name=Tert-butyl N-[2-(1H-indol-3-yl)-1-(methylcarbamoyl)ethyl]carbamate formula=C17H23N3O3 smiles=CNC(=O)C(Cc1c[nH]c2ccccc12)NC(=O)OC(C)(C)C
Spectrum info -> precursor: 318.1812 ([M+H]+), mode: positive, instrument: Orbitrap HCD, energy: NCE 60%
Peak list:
Major (over 30%): 132.0804 [C9H10N+]	144.0804 [C10H10N+]	159.0913 [C10H11N2+]	170.0597 [C11H8NO+]. Moderate (5 to 30%): 58.0285 [C2H4NO+]	130.0648 [C9H8N+]	142.0648 [C10H8N+]. Minor (up to 5%): 115.0539 [C9H7+]	117.0695	160.0753	201.1020 [C12H13N2O+].
